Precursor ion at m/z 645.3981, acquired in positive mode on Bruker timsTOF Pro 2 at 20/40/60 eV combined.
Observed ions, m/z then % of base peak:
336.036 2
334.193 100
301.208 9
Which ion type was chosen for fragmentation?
[2M+Na]+
Write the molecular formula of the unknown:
C16H29N3OS
